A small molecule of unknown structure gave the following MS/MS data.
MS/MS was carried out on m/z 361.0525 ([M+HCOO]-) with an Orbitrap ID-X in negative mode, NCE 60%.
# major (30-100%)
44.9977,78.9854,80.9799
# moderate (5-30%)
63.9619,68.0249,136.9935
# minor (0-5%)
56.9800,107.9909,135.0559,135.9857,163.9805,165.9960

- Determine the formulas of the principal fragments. 136.9935 C6H3NOS-, 80.9799 C4HS-, 78.9854 CH3O2S-, 63.9619 O2S-
- Can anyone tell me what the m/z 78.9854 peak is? CH3O2S-
- Name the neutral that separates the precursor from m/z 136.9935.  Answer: C7H14NO5S
- Assigned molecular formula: C12H16N2O4S2
- Key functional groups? amide; pyrrolidine; thiophene
- Structure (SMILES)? CS(=O)(=O)c1cc(C(=O)NCC(=O)N2CCCC2)cs1
